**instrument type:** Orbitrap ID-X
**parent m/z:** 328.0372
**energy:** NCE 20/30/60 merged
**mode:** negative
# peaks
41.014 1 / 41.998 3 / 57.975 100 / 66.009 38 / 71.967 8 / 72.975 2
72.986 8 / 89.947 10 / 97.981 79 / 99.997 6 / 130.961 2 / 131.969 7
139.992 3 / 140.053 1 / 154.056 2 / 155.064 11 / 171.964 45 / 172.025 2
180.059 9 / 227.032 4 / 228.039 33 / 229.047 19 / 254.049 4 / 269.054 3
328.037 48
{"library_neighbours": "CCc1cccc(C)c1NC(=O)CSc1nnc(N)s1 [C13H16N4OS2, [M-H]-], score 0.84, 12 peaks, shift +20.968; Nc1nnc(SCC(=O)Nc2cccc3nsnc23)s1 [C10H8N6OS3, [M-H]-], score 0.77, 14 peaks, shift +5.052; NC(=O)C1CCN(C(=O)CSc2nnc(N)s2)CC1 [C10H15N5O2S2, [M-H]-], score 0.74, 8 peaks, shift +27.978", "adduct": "[M-H]-", "neutral_mass": "329.0439", "formula": "C11H15N5OS3", "fragments": "229.047 C9H13N2OS2-; 171.964 C4H2N3OS2-; 155.064 C7H11N2S-; 131.969 C2H2N3S2-; 99.997 C2H2N3S-; 97.981 C2N3S-; 71.967 C2OS-; 57.975 CNS-", "groups": "amide; thioether; thiazole", "smiles": "CC(C)(C)c1csc(NC(=O)CSc2nnc(N)s2)n1"}
